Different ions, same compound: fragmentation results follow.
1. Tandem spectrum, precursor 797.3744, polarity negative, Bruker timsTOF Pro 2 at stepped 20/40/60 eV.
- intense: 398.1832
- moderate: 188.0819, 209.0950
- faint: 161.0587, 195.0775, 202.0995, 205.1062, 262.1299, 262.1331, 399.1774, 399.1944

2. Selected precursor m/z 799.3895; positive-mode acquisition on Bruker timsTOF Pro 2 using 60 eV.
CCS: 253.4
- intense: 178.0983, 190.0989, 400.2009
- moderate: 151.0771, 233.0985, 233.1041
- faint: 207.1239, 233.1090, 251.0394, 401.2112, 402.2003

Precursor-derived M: 399.1908 from 797.3744 as [2M-H]-, 399.1911 from 799.3895 as [2M+H]+.
Give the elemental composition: C20H25N5O4
What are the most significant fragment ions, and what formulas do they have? from the [2M-H]- precursor, 398.1832 C20H24N5O4-, 209.0950 C10H13N2O3-, 188.0819 C10H10N3O-
Enter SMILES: COc1ccc(CNC(=O)NCc2c(C)nc3c(c2C)c(=O)[nH]n3C)cc1OC
Name: 1-[(3,4-dimethoxyphenyl)methyl]-3-({1,4,6-trimethyl-3-oxo-1H,2H,3H-pyrazolo[3,4-b]pyridin-5-yl}methyl)urea
